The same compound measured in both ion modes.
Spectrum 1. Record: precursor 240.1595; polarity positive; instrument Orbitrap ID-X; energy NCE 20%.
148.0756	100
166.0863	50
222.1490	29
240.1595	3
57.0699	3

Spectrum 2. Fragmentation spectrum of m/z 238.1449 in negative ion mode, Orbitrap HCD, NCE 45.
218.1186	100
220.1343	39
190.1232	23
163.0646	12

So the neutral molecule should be 239.1522 from 240.1595 as [M+H]+, 239.1522 from 238.1449 as [M-H]-.
What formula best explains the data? C13H21NO3
Write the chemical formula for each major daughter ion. from the [M-H]- precursor, 220.1343 C13H18NO2-, 190.1232 C12H16NO-, 163.0646 C9H9NO2-
Report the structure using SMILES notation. CC(C)(C)NCC(O)c1ccc(O)c(CO)c1
Name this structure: Salbutamol
